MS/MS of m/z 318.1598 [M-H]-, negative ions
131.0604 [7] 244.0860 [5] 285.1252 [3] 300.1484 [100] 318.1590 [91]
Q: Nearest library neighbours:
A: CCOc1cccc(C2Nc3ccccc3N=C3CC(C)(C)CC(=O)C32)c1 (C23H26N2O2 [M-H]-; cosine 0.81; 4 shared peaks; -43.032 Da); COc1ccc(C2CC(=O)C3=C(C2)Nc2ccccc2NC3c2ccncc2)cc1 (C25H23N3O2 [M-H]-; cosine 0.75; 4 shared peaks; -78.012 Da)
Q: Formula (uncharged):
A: C20H21N3O
Q: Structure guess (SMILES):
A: CC1(C)CC(=O)C2=C(C1)Nc1ccccc1NC2c1ccccn1
Q: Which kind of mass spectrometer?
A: Orbitrap ID-X
Q: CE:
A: NCE 20
